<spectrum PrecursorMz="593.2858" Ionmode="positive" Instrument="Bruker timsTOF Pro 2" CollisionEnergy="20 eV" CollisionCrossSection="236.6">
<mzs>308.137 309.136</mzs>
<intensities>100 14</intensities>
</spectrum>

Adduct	[2M+Na]+
Formula	C16H19N3O2
Precursor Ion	C32H38N6NaO4+
Fragments	308.137 C16H19N3NaO2+
